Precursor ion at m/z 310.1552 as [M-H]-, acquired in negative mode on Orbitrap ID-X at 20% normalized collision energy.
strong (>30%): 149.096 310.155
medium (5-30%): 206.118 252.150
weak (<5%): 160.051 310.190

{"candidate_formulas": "C10H25N5O4S (-0.8 ppm), C8H19F2N9O2 (-1.6 ppm), C18H21N3O2 (-2.9 ppm), C11H26N3O5P (+4.7 ppm); 13 CHNOPSFCl formulas within 5 ppm", "formula": "C18H21N3O2", "precursor_ion": "C18H20N3O2-", "groups": "amide, benzene ring, pyridine", "smiles": "CC(C)(C)c1ccccc1OCC(=O)NN=Cc1ccncc1"}
